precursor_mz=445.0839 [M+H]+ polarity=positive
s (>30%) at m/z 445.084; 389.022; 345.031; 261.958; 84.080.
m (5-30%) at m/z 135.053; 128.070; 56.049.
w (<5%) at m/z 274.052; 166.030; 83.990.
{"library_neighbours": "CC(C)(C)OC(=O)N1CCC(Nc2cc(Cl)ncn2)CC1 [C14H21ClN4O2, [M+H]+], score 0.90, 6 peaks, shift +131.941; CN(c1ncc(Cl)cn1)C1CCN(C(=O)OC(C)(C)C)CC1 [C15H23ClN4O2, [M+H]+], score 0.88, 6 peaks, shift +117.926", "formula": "C15H21IN6O2", "fragments": "389.022 C11H14IN6O2+; 261.958 C5H5IN5+; 84.080 C5H10N+", "neutral_losses": "C4H8 (butene) to 389.022", "smiles": "CC(C)(C)OC(=O)N1CCCC(n2nc(I)c3c(N)ncnc32)C1", "instrument": "Orbitrap ID-X", "collision_energy": "stepped or merged NCE 20/30/60"}
